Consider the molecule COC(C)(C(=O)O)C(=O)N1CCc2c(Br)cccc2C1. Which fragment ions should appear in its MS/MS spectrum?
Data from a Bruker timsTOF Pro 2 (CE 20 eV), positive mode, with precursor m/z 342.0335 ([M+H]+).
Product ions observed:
296.028:100 C13H15BrNO2+,209.990:76 C9H9BrN+,342.035:24 C14H17BrNO4+,212.009:9 C9H11BrN+,103.040:8 C4H7O3+
